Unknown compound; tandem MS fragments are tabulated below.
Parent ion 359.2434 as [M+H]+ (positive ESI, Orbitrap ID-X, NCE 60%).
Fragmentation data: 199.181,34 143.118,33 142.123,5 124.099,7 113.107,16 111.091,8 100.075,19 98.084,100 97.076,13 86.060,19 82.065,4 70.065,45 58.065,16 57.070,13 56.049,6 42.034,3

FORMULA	C20H30N4O2
SMILES	o1nc(-c2ccc(C)cc2)nc1CN1CCN(CC(O)C(C)(C)C)CC1
